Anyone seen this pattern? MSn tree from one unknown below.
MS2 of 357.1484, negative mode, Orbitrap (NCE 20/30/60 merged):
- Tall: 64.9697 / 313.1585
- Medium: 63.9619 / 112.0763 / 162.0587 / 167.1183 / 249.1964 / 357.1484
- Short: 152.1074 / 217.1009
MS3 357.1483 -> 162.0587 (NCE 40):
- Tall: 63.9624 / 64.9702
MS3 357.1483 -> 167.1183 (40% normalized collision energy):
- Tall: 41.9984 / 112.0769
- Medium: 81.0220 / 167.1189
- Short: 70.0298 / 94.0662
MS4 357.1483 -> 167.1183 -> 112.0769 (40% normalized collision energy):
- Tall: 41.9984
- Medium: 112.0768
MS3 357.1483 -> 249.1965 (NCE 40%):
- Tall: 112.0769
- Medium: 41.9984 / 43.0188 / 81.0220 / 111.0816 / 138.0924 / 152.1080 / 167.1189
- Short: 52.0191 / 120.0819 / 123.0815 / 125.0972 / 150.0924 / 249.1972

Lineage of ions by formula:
C16H25N2O5S- -(C10H13NO3)-> C6H12NO2S-
ADDUCT: [M-H]-
FORMULA: C16H26N2O5S
SMILES: CCC1C(C(=O)O)CCN1S(=O)(=O)C1CN(C(=O)C2CCCC2)C1
